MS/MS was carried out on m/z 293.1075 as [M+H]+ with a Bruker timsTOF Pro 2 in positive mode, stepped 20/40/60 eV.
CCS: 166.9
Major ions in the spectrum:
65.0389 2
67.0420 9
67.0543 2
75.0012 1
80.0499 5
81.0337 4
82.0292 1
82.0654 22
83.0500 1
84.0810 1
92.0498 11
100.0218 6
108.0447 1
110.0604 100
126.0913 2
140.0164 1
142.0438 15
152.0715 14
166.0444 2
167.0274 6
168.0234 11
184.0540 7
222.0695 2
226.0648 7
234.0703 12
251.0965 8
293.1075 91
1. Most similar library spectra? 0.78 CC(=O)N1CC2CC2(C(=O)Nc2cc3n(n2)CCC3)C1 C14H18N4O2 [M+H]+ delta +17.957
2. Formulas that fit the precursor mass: C8H11F3N8O (-1.9 ppm), C13H16N4O2S (+2.8 ppm), C6H16F3N6O2P (-7.6 ppm), C10H20N4O2S2 (-8.7 ppm); 39 CHNOPSFCl formulas within 10 ppm
3. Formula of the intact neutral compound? C13H16N4O2S
4. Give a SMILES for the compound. CC(=O)N1CC2CC2(C(=O)Nc2nc(C3CC3)ns2)C1
